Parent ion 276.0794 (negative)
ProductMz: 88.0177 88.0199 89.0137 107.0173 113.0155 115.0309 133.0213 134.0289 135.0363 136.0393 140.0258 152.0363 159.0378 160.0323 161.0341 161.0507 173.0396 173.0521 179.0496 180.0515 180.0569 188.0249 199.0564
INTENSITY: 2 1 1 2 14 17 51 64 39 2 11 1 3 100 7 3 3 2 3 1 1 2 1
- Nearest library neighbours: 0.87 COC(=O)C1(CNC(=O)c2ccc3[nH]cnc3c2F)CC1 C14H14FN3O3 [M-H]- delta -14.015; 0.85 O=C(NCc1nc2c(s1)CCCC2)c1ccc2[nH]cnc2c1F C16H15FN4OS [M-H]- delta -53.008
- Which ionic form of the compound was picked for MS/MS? [M-H]-
- State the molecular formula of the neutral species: C13H12FN3O3
- Major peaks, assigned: 160.0323 C8H3FN3-; 140.0258 C8H2N3-; 135.0363 C7H4FN2-; 134.0289 C7H3FN2-; 133.0213 C7H2FN2-
- Structure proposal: COC(=O)C1(NC(=O)c2cc(F)cc3[nH]cnc23)CC1
- Compound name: methyl 1-(6-fluoro-1H-1,3-benzodiazole-4-amido)cyclopropane-1-carboxylate
- Instrument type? Bruker timsTOF Pro 2
- Which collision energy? 60 eV
- Collision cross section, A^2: 162.2
